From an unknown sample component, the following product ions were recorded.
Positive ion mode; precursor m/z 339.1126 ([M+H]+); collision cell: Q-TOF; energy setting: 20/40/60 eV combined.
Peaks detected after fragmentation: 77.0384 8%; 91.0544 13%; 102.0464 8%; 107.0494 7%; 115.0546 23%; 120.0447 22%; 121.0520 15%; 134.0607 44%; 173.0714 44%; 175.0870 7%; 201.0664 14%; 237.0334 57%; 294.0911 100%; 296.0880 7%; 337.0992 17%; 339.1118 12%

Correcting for [M+H]+, the parent compound comes out at 339.1126 - 1.0073 = 338.1053 Da.
Of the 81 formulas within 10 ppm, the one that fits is C14H18N4O4S (+1.3 ppm, RDBE 8).
Taking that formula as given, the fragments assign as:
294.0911 C13H16N3O3S+, loss of formamide (or NH3 + CO) (CH3NO)
237.0334 C10H9N2O3S+, loss of C4H10N2O
175.0870 C10H11N2O+, loss of C4H8N2O3S
173.0714 C10H9N2O+, loss of C4H10N2O3S
107.0494 C7H7O+, loss of C7H12N4O3S
91.0544 C7H7+, loss of C7H12N4O4S
77.0384 C6H5+, loss of C8H14N4O4S; phenyl
Structural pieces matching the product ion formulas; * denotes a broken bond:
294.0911 *C(C)N(C)S(=O)(=O)c1cnn(-c2ccccc2OC)c1
237.0334 *S(=O)(=O)c1cnn(-c2ccccc2OC)c1
175.0870 *c1cnn(-c2ccccc2OC)c1
173.0714 *c1cnn(-c2ccccc2OC)c1
Verdict: COc1ccccc1-n1cc(S(=O)(=O)N(C)C(C)C(N)=O)cn1 (formula C14H18N4O4S).
Remember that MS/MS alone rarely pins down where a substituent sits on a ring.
